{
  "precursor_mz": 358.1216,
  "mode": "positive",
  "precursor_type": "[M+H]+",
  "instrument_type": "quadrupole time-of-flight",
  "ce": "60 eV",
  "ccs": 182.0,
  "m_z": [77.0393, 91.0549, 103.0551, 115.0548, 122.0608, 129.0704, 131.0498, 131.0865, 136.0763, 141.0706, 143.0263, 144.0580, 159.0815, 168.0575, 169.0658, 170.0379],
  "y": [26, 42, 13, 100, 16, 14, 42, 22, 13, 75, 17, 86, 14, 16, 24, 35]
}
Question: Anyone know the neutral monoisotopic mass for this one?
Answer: 357.1132
Question: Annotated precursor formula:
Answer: C20H21ClNO3+
Question: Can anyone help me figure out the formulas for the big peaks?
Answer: 170.0379 C8H9ClNO+, 169.0658 C12H9O+, 144.0580 C7H11ClN+, 141.0706 C11H9+, 131.0498 C9H7O+, 115.0548 C9H7+, 91.0549 C7H7+, 77.0393 C6H5+
Question: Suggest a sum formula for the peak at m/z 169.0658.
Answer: C12H9O+
Question: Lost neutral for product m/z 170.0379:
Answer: C12H12O2
Question: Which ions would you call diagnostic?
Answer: 77.0393 = phenyl
Question: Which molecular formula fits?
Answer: C20H20ClNO3
Question: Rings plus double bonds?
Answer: 11
Question: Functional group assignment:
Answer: amide, methoxy, benzene ring, aryl chloride
Question: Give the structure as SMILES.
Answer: COc1cc(Cl)c(NC(=O)C2CC23CCOc2ccccc23)cc1C
